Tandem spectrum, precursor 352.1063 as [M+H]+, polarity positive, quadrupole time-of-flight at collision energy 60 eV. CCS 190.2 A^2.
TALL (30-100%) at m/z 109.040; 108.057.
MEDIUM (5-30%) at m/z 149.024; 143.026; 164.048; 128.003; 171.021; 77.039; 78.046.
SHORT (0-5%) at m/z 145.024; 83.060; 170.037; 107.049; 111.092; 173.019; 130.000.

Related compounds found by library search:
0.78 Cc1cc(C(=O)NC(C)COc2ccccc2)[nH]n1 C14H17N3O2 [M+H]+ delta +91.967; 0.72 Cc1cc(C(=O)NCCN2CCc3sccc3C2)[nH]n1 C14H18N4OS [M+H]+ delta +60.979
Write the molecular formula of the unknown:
C16H18ClN3O4
Contained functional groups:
carboxylic acid; amide; methoxy; benzene ring; pyrazole; aryl chloride
Can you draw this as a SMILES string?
CCn1nc(C)cc1C(=O)NC(C(=O)O)c1ccc(OC)c(Cl)c1
Library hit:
2-(3-chloro-4-methoxyphenyl)-2-[(1-ethyl-3-methyl-1H-pyrazol-5-yl)formamido]acetic acid
